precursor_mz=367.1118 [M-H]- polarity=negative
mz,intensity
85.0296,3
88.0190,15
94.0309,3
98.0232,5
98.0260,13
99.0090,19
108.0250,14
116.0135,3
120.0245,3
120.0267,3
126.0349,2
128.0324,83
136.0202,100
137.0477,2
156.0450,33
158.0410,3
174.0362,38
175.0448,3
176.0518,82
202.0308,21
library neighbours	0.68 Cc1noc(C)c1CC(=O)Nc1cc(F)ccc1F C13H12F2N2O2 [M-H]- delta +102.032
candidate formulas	C17H18F2N2O5 (+1.9 ppm), C12H19ClF6N4 (-3.2 ppm), C11H25N6O2PS2 (-7.4 ppm); 119 CHNOPSFCl formulas within 10 ppm
formula	C17H18F2N2O5
fragments	176.0518 C10H7FNO-; 136.0202 C7H3FNO-; 128.0324 C6H4F2N-
smiles	O=C(O)CC1CN(C(=O)C2CC(=O)N(c3ccc(F)cc3F)C2)CCO1
name	2-{4-[1-(2,4-difluorophenyl)-5-oxopyrrolidine-3-carbonyl]morpholin-2-yl}acetic acid
instrument	Bruker timsTOF Pro 2
collision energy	60 eV
ccs	182.0
